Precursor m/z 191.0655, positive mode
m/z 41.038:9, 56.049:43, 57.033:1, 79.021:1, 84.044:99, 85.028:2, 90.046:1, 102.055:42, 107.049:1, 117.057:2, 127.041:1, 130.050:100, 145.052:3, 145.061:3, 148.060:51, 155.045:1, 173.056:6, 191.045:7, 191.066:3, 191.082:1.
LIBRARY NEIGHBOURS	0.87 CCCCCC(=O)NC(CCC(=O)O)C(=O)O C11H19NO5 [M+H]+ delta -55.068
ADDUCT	[M+H]+
CANDIDATE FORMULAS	C9H15ClS (-0.4 ppm), C7H11FN2OS (+3.2 ppm), C6H10N2O5 (-3.9 ppm)
FORMULA	C6H10N2O5
PRECURSOR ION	C6H11N2O5+
FRAGMENTS	148.060 C5H10NO4+; 130.050 C5H8NO3+; 102.055 C4H8NO2+; 84.044 C4H6NO+; 56.049 C3H6N+
CLASS	Carboxylic acids and derivatives / Amino acids, peptides, and analogues
SMILES	NC(=O)NC(CCC(=O)O)C(=O)O
NAME	Carglumic acid
REPORTED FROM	Homo sapiens, Caenorhabditis elegans
INSTRUMENT	Orbitrap ID-X
COLLISION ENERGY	merged NCE 15/20/60
